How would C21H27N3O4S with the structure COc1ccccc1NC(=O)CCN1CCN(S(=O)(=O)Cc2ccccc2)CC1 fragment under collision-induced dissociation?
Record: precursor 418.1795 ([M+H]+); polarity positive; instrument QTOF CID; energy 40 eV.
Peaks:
# Large
253.102, 189.139, 91.055
# Medium
146.097
# Small
99.092, 98.084, 97.077, 70.066
